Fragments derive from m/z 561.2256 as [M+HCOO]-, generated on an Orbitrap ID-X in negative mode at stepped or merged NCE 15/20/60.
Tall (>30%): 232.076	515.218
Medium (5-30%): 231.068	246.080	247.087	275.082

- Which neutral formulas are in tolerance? C31H28N6O2 (0.0 ppm), C24H38Cl2N4O4 (+0.7 ppm), C21H34F2N8OS2 (+1.7 ppm); 161 CHNOPSFCl formulas within 5 ppm
- Give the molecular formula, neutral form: C31H28N6O2
- Fragment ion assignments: 515.218 C31H27N6O2-, 275.082 C17H11N2O2-, 247.087 C16H11N2O-, 232.076 C16H10NO-
- Precursor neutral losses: CH2O2 (formic acid from the adduct) to 515.218
- Structure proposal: c1cc2ccn(Cc3cn(C)cn3)c2cc1CNCc1[nH]c2ccccc2c1C1NC(=O)c2ccc(O)cc21
